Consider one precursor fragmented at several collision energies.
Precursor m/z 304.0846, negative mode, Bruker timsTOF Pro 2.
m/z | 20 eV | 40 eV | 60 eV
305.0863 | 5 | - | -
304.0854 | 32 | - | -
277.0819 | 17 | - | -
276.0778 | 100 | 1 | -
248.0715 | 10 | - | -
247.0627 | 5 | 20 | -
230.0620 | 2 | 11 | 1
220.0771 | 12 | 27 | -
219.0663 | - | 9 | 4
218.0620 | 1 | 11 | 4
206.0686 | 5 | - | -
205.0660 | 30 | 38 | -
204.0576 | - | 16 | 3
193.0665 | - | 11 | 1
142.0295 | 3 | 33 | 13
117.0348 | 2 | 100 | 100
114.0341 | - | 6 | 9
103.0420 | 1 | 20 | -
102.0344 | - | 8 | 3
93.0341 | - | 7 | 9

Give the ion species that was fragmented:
[M-H]-
Which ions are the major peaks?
220.0771 C15H10NO-; 218.0620 C15H8NO-; 142.0295 C9H4NO-; 117.0348 C8H5O-; 103.0420 C7H5N-
Empirical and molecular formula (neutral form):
C16H11N5O2
Putative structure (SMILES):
O=C(Nc1cccc(-c2nn[nH]n2)c1)c1cc2ccccc2o1
